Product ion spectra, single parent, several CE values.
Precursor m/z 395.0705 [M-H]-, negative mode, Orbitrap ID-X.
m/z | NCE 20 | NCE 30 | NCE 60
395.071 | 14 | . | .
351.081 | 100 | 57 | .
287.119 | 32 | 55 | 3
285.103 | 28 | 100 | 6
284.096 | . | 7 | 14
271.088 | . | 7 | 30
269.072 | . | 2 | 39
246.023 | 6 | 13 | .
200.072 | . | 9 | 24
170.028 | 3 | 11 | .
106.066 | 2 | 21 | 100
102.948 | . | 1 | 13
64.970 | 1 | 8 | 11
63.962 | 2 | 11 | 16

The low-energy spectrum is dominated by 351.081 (C19H15N2O3S-), the high-energy spectrum by 106.066 (C7H8N-).
FRAGMENTS: 351.081 C19H15N2O3S-; 246.023 C12H8NO3S-; 170.028 C7H8NO2S-; 106.066 C7H8N-; 64.970 HO2S-; 63.962 O2S-
FORMULA: C20H16N2O5S
SMILES: CN1C(=O)c2cccc3c(S(=O)(=O)N(C)c4ccccc4C(=O)O)ccc1c23
